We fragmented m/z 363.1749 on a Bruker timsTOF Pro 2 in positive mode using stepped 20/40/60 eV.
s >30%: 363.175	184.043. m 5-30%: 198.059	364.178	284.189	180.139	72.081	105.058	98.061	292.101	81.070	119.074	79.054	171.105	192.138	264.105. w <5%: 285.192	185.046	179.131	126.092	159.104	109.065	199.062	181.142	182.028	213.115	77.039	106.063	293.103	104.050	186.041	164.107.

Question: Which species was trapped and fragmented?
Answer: [M+H]+
Question: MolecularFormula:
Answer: C19H26N2O3S
Question: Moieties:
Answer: amide; aniline nitrogen; benzene ring; piperidine; pyrrolidine
Question: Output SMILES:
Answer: CS(=O)(=O)c1ccc(N2CCC3(CC2)CC3C(=O)N2CCCC2)cc1
Question: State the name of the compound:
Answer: 6-(4-methanesulfonylphenyl)-1-(pyrrolidine-1-carbonyl)-6-azaspiro[2.5]octane
